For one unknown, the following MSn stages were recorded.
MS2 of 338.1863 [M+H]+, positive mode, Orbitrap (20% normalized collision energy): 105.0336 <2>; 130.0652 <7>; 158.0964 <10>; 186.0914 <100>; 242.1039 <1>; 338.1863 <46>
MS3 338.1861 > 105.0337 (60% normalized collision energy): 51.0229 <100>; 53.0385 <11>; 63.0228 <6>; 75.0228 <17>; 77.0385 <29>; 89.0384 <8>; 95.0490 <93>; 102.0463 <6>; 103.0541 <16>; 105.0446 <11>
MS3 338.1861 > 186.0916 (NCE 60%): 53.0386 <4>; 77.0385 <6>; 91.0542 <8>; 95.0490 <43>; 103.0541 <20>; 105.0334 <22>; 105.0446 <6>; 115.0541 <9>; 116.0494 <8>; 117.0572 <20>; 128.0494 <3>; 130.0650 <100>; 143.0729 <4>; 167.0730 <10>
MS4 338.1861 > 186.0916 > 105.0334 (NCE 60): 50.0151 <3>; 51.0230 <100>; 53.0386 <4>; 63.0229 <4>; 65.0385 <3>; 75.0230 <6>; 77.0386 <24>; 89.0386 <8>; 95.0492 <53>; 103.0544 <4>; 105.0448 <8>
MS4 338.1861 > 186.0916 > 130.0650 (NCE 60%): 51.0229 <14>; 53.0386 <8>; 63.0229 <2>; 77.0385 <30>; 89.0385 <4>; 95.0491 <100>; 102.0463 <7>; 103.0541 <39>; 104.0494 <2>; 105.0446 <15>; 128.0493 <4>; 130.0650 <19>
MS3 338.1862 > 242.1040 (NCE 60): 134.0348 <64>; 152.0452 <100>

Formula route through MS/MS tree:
C20H24N3O2+ -(C13H19N3O)-> C7H5O+
C20H24N3O2+ -(C8H12N2O)-> C12H12NO+ -(C5H7N)-> C7H5O+
C20H24N3O2+ -(C8H12N2O)-> C12H12NO+ -(C3H4O)-> C9H8N+
C20H24N3O2+ -(C6H10N)-> C14H14N2O2+
Formula	C20H23N3O2
Smiles	CN(CCCc1cc(-c2ccccc2)no1)C(=O)C1(C#N)CCCC1
